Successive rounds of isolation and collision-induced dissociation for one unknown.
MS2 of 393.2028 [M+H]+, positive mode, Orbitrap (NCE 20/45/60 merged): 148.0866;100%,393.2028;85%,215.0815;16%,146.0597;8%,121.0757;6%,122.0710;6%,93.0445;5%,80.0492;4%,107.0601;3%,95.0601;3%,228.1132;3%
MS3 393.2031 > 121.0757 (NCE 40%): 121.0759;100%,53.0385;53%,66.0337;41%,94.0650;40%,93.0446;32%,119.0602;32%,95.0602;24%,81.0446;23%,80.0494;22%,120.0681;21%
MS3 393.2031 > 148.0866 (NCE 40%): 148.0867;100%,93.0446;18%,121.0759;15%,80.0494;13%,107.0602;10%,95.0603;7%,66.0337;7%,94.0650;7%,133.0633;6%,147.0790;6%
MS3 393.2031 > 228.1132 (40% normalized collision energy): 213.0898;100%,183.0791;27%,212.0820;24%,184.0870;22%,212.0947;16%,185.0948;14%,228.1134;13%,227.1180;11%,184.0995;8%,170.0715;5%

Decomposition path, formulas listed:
C21H25N6O2+ -(C14H16N4O2)-> C7H9N2+
C21H25N6O2+ -(C13H15N3O2)-> C8H10N3+
C21H25N6O2+ -(C8H11N3O)-> C13H14N3O+
Which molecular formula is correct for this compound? C21H24N6O2. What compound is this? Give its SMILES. COc1cccc(-c2cc(C(=O)N(C)C3CN(c4ccc(C)nn4)C3)n(C)n2)c1.
